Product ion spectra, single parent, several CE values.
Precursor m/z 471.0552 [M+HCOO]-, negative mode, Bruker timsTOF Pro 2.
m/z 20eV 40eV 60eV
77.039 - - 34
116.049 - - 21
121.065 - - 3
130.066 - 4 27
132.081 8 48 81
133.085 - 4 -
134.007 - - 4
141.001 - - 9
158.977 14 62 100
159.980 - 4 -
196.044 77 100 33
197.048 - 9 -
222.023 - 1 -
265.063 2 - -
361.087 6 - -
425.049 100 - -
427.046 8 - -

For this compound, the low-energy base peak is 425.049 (C19H19Cl2N2O3S-) and the high-energy base peak is 158.977 (C7H5Cl2-).
Fragmentation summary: 425.049 C19H19Cl2N2O3S-, 196.044 C9H10NO2S-, 158.977 C7H5Cl2-, 132.081 C9H10N-, 130.066 C9H8N-, 116.049 C8H6N-, 77.039 C6H5-
Neutral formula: C19H20Cl2N2O3S
Top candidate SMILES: CC(Cc1c(Cl)cccc1Cl)NC(=O)N1CCS(=O)(=O)c2ccccc2C1
